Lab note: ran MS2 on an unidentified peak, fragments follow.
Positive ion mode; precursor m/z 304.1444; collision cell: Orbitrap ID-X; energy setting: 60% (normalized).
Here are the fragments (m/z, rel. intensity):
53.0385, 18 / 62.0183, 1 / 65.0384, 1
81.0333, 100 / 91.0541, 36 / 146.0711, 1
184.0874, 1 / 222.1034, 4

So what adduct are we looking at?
[M+H]+
What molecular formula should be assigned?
C19H17N3O
Proposed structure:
c1ccc(Cn2c(NCc3ccco3)nc3ccccc32)cc1
